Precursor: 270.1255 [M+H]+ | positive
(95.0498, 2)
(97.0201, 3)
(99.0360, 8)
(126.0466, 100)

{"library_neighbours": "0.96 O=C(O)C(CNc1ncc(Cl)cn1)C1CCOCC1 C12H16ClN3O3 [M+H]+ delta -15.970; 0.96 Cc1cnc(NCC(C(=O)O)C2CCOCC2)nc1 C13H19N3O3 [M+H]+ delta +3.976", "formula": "C12H16FN3O3", "rdbe": "6", "smiles": "O=C(O)C(CNc1ncc(F)cn1)C1CCOCC1", "name": "3-[(5-fluoropyrimidin-2-yl)amino]-2-(oxan-4-yl)propanoic acid", "instrument": "Bruker timsTOF Pro 2", "collision_energy": "40 eV"}
